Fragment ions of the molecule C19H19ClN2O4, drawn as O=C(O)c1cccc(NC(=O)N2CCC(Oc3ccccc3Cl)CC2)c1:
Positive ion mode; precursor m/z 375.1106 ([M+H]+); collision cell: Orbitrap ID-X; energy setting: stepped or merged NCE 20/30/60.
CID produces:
minor, up to 5%: 42.034 [C2H4N+], 82.065 [C5H8N+], 229.097 [C13H13N2O2+]. moderate, 5 to 30%: 55.054 [C4H7+], 67.054 [C5H7+], 110.060 [C6H8NO+], 120.044 [C7H6NO+], 146.023 [C8H4NO2+], 205.061 [C10H9N2O3+], 212.084 [C11H15ClNO+], 238.063 [C12H13ClNO2+]. major, over 30%: 56.049 [C3H6N+], 84.081 [C5H10N+], 247.108 [C13H15N2O3+], 375.110 [C19H20ClN2O4+].
